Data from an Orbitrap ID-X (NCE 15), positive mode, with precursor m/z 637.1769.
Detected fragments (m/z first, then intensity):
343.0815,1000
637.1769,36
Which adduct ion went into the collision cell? [M+H]+. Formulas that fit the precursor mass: C29H32O16 (+0.9 ppm), C22H32ClF2N10O4PS (-4.2 ppm), C23H42Cl2F3O8PS (+4.6 ppm); 557 CHNOPSFCl formulas within 5 ppm. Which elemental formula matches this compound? C29H32O16. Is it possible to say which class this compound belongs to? Isoflavonoids / Isoflavonoid O-glycosides. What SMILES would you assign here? COc1c(OC2OC(COC3OCC(O)(CO)C3O)C(O)C(O)C2O)cc2occ(-c3ccc4c(c3)OCO4)c(=O)c2c1OC.
